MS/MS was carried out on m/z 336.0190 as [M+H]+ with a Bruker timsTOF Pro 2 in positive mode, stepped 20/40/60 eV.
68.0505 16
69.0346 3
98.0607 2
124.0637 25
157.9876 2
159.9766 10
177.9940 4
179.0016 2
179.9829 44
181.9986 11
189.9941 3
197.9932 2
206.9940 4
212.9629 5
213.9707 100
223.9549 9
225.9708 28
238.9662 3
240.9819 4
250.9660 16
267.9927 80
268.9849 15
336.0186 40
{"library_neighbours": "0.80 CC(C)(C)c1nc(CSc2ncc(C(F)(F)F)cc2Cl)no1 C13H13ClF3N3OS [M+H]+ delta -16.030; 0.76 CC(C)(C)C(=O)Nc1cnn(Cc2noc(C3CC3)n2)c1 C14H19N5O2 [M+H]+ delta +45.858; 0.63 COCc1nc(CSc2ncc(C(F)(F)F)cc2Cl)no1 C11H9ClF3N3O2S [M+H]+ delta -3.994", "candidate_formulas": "C7H13Cl2FN5O3P (0.0 ppm), C9H4F3N5O6 (+1.1 ppm), C12H9ClF3N3OS (+3.1 ppm); 100 CHNOPSFCl formulas within 10 ppm", "formula": "C12H9ClF3N3OS", "precursor_ion": "C12H10ClF3N3OS+", "fragments": "267.9927 C8H6ClF3N3S+, 225.9708 C7H4ClF3NS+, 223.9549 C7H2ClF3NS+, 213.9707 C6H4ClF3NS+, 212.9629 C6H3ClF3NS+, 181.9986 C6H4ClF3N+, 179.9829 C6H2ClF3N+, 124.0637 C6H8N2O+", "name": "3-chloro-2-{[(5-cyclopropyl-1,2,4-oxadiazol-3-yl)methyl]sulfanyl}-5-(trifluoromethyl)pyridine", "smiles": "FC(F)(F)c1cnc(SCc2noc(C3CC3)n2)c(Cl)c1"}
